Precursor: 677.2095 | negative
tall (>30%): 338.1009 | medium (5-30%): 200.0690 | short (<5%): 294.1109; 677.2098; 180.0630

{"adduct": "[2M-H]-", "neutral_mass": "339.1082", "formula": "C17H16F3NO3", "fragments": "338.1009 C17H15F3NO3-; 294.1109 C16H15F3NO-; 200.0690 C10H9F3N-", "groups": "carboxylic acid, amide, benzene ring, trifluoromethyl", "smiles": "O=C(O)C12CC(C(=O)NC3CC3c3ccc(C(F)(F)F)cc3)(C1)C2", "name": "rac-3-{[(1R,2S)-2-[4-(trifluoromethyl)phenyl]cyclopropyl]carbamoyl}bicyclo[1.1.1]pentane-1-carboxylic acid", "instrument": "Bruker timsTOF Pro 2", "collision_energy": "20/40/60 eV combined", "ccs": "281.4"}
